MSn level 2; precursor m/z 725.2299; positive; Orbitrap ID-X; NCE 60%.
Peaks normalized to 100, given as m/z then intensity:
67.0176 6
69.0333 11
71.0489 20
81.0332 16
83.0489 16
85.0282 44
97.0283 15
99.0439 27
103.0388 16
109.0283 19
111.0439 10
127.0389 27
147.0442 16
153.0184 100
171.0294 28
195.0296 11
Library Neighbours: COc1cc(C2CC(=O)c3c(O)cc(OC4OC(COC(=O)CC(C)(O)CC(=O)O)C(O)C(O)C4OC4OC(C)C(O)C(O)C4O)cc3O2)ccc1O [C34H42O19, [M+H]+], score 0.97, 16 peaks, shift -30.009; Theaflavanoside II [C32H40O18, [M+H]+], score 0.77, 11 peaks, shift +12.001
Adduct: [M+H]+
Formula: C33H40O18
Class: Phenylpropanoids and polyketides > Flavonoids > Flavonoid glycosides
Np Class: Shikimates and Phenylpropanoids; Flavonoids
Smiles: CC1OC(OC2C(Oc3cc(O)c4c(c3)OC(c3ccc(O)cc3)CC4=O)OC(COC(=O)CC(C)(O)CC(=O)O)C(O)C2O)C(O)C(O)C1O
Name: Melitidin
Reported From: Citrus reticulata, Citrus deliciosa
